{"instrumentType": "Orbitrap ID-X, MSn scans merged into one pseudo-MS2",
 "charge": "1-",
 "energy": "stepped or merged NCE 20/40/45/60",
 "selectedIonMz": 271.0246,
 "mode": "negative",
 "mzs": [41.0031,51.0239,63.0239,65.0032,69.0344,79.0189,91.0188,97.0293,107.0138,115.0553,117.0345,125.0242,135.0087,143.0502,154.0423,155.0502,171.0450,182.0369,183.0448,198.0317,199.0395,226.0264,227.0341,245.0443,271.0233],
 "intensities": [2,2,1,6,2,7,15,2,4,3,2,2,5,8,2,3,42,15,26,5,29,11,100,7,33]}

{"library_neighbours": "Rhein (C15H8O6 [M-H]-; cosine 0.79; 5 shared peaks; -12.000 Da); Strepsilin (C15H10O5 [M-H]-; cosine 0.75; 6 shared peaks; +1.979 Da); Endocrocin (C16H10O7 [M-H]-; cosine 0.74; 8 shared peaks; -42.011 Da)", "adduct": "[M-H]-", "formula": "C14H8O6", "fragments": "227.0341 C13H7O4-, 199.0395 C12H7O3-, 183.0448 C12H7O2-", "rdbe": "11", "smiles": "O=C(O)c1cc(O)c2c(=O)c3cc(O)ccc3oc2c1"}
